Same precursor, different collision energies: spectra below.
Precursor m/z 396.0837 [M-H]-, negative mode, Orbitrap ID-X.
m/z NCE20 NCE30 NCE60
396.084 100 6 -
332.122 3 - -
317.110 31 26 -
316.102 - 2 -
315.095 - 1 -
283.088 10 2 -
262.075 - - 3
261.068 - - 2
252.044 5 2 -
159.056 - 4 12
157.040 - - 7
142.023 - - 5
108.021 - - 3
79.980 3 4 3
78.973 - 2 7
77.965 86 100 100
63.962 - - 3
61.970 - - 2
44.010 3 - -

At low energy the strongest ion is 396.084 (C17H16F2N3O4S-), but at high energy 77.965 (NO2S-) outgrows it.
1. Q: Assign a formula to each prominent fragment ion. 317.110 C17H15F2N2O2-; 283.088 C16H12FN2O2-; 159.056 C9H7N2O-; 77.965 NO2S-
2. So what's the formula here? C17H17F2N3O4S
3. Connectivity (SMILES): COc1ccc(C(F)(F)C(=O)Nc2ccc3c(c2)N(S(N)(=O)=O)CC3)cc1
